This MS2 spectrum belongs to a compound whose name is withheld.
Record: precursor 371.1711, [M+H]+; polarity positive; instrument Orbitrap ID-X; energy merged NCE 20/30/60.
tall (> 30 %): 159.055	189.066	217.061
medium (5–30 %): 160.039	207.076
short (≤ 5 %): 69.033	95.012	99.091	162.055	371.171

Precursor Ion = C19H23N4O4+
Fragments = 217.061 C11H9N2O3+; 189.066 C10H9N2O2+; 160.039 C9H6NO2+; 159.055 C9H7N2O+
Formula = C19H22N4O4
Smiles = COc1ccc2c(=O)n(CC(=O)N3CCN(C(=O)C4CC4)CC3)cnc2c1
